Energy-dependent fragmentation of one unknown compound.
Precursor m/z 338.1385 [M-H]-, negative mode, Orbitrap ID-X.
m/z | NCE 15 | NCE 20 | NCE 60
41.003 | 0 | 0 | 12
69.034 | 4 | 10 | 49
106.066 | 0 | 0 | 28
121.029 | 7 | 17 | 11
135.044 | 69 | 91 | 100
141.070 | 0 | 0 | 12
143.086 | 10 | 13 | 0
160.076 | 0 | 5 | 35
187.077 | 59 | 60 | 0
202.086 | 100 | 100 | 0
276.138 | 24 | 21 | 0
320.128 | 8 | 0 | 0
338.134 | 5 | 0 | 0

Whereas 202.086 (C12H12NO2-) is the most intense fragment under gentle conditions, 135.044 (C8H7O2-) prevails under harsh ones.
Question: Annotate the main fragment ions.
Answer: 202.086 C12H12NO2-, 187.077 C12H11O2-, 160.076 C10H10NO-, 135.044 C8H7O2-, 106.066 C7H8N-, 69.034 C4H5O-, 41.003 C2HO-
Question: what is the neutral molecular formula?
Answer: C20H21NO4
Question: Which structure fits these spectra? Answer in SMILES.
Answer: Cc1ccc(NC(=O)CCCC(=O)OCC(=O)c2ccccc2)cc1
